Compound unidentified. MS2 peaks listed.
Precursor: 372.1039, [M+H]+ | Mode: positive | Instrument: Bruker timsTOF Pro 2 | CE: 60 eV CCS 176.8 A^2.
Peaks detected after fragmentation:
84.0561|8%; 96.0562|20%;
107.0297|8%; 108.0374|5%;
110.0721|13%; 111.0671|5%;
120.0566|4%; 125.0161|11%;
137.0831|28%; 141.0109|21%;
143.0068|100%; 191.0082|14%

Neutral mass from [M+H]+: 372.1039 - 1.0073 = 371.0966 Da.
Candidates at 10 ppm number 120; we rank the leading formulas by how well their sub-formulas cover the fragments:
C16H14FN7OS +0.4 ppm, 100%
C12H19F2N3O6S +1.0 ppm, 100%
C15H16ClF2N5O2 +1.5 ppm, 100%
C13H12F3N7O3 +3.4 ppm, 100%
On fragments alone C15H16ClF2N5O2 and C13H12F3N7O3 are a draw. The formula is C15H16ClF2N5O2 (+1.5 ppm, RDBE 9).
Fragment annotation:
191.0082 C8H6ClF2O+, loss of C7H11N5O
111.0671 C4H7N4+, loss of C11H10ClF2NO2
84.0561 C3H6N3+, loss of C12H11ClF2N2O2
Possible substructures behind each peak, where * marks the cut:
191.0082 *Cc1c(Cl)cccc1OC(F)F
111.0671 *NCc1nnc(C)n1*
84.0561 *c1nnc(C)n1*
Everything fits Cc1nnc2n1CC(C(=O)NCc1c(Cl)cccc1OC(F)F)NC2, a C15H16ClF2N5O2 molecule.
